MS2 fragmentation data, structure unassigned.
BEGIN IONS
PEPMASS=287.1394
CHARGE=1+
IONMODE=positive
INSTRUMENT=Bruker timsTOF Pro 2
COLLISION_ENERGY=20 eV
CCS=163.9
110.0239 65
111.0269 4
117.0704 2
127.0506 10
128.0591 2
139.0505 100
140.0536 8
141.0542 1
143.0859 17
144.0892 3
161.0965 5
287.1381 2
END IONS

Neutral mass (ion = [M+H]+): 287.1394 - 1.0073 = 286.1321 Da.
There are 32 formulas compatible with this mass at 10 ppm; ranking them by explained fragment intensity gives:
C16H18N2O3 +1.3 ppm, 92%
C10H19N6O2P +4.9 ppm, 92%
C9H15FN8O2 +6.7 ppm, 92%
Equal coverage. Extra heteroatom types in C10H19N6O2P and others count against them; C16H18N2O3 stands (+1.3 ppm, RDBE 9).
Annotated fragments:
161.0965 C11H13O+, loss of C5H6N2O2
143.0859 C11H11+, loss of C5H8N2O3
139.0505 C6H7N2O2+, loss of C10H12O
127.0506 C5H7N2O2+, loss of C11H12O
110.0239 C5H4NO2+, loss of C11H15NO
Substructures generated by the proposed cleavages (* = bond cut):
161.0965 *CC1CCOC1c1ccccc1
139.0505 *CNC(=O)c1ncoc1C
127.0506 *NC(=O)c1ncoc1C
110.0239 *C(=O)c1ncoc1C
Solution: 5-methyl-N-{[(2R,3S)-2-phenyloxolan-3-yl]methyl}-1,3-oxazole-4-carboxamide (C16H18N2O3), SMILES Cc1ocnc1C(=O)NCC1CCOC1c1ccccc1.
